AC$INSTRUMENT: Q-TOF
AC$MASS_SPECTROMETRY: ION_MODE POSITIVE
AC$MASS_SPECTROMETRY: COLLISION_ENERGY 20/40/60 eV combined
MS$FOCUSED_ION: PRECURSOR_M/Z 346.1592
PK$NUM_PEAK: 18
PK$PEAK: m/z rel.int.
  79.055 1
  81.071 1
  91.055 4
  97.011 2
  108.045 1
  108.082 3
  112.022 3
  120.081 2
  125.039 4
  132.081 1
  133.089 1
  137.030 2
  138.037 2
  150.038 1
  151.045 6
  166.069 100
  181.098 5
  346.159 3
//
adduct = [M+H]+
formula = C18H23N3O2S
name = N-ethyl-6-methoxy-N-[(6-methyl-4,5,6,7-tetrahydro-1,3-benzothiazol-2-yl)methyl]pyridine-2-carboxamide
smiles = CCN(Cc1nc2c(s1)CC(C)CC2)C(=O)c1cccc(OC)n1
